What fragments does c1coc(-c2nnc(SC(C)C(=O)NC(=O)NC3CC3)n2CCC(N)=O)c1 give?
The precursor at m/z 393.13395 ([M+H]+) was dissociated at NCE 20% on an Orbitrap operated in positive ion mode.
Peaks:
> 30 %: 336.07614 [C13H14N5O4S+]. 5–30 %: 293.07089 [C12H13N4O3S+]	155.08160 [C7H11N2O2+]	72.04438 [C3H6NO+]. ≤ 5 %: 265.03949 [C10H9N4O3S+].
